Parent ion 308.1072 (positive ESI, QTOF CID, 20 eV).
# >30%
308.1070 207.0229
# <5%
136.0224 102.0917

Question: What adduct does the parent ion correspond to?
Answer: [M+H]+
Question: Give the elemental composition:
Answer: C14H17N3O3S
Question: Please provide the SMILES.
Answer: C1COCC(C)N1C(=O)CCc1nnc(-c2ccsc2)o1
Question: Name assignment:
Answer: 1-(3-methylmorpholin-4-yl)-3-[5-(thiophen-3-yl)-1,3,4-oxadiazol-2-yl]propan-1-one
